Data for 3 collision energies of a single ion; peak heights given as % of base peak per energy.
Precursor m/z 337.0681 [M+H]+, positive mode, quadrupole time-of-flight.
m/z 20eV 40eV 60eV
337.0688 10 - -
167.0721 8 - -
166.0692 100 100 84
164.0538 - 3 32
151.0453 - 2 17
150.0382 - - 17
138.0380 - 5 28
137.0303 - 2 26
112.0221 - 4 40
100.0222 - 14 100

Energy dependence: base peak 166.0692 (C9H12NS+) at low CE -> 100.0222 (C4H6NS+) at high CE.
Q: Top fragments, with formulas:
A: 166.0692 C9H12NS+, 164.0538 C9H10NS+, 151.0453 C8H9NS+, 150.0382 C8H8NS+, 138.0380 C7H8NS+, 137.0303 C7H7NS+, 112.0221 C5H6NS+, 100.0222 C4H6NS+
Q: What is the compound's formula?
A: C15H16N2O3S2
Q: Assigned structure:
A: Cc1csc(C2(NC(=O)c3ccc(C(=O)O)s3)CCCC2)n1
Q: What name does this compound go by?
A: 5-{[1-(4-methyl-1,3-thiazol-2-yl)cyclopentyl]carbamoyl}thiophene-2-carboxylic acid
